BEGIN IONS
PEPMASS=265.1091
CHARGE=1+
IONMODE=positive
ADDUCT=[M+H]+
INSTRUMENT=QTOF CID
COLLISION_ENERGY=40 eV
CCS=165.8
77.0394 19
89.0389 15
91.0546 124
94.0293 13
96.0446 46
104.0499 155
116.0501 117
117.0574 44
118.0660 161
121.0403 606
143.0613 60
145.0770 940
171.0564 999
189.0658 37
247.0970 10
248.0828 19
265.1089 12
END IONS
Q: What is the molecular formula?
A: C15H12N4O
Q: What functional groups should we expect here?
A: amide; benzene ring; pyridine; imidazole
Q: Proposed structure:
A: O=C(Nc1cccnc1)c1cn(-c2ccccc2)cn1
